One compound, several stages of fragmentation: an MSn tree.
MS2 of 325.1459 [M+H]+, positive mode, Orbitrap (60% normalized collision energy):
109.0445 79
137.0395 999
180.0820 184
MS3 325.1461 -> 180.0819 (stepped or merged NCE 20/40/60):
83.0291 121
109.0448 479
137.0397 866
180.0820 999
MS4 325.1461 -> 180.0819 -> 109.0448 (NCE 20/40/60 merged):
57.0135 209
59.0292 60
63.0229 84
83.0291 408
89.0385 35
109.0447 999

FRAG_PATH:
C18H18FN4O+ -(C8H7N3)-> C10H11FNO+ -(C3H5NO)-> C7H6F+
formula	C18H17FN4O
smiles	Cc1cccc(C(=O)NCCn2cc(-c3ccccc3)nn2)c1F
